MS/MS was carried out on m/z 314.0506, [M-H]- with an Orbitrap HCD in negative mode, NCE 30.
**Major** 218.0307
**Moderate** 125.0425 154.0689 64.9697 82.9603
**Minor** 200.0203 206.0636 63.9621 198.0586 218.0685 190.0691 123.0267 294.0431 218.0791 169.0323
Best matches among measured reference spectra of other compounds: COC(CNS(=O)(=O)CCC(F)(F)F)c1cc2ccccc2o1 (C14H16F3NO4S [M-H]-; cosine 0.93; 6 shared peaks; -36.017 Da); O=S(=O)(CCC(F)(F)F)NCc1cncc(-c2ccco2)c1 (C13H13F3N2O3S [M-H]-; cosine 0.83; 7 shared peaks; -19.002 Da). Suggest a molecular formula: C11H16F3NO2S2. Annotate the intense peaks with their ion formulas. 218.0307 C8H12NO2S2-; 200.0203 C8H10NOS2-; 64.9697 HO2S-. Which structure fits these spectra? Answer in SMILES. CC(C)(CNS(=O)(=O)CCC(F)(F)F)c1ccsc1.
